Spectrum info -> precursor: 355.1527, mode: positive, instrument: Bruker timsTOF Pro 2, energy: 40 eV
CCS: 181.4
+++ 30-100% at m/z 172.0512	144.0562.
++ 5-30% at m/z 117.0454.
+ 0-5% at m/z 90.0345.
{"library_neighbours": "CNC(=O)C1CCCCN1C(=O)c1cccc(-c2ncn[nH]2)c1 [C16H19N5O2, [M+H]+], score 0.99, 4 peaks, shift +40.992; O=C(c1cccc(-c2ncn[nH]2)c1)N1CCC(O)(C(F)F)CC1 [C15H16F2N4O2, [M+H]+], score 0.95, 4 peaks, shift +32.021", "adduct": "[M+H]+", "candidate_formulas": "C17H18N6O3 (+3.9 ppm), C13H23FN2O8 (+4.5 ppm), C11H19N10O2P (+6.8 ppm), C22H18N4O (-7.4 ppm), C14H20ClFN8 (-8.3 ppm); 68 CHNOPSFCl formulas within 10 ppm", "formula": "C17H18N6O3", "rdbe": "12", "smiles": "c1cc(C(=O)N2CCOC(C)C2c2nc(C)no2)cc(-c2ncn[nH]2)c1"}
